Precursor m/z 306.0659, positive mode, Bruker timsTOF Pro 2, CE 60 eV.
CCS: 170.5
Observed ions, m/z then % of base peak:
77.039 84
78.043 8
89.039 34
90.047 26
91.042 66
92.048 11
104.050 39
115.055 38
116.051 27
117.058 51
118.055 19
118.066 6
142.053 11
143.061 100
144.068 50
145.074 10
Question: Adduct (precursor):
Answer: [M+H]+
Question: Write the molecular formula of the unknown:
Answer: C12H11N5O3S
Question: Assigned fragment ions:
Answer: 143.061 C9H7N2+; 77.039 C6H5+
Question: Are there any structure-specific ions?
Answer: 77.039 = phenyl
Question: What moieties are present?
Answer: sulfonamide, benzene ring, pyrazole
Question: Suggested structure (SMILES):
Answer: Cc1nc(NS(=O)(=O)c2cnn(-c3ccccc3)c2)no1
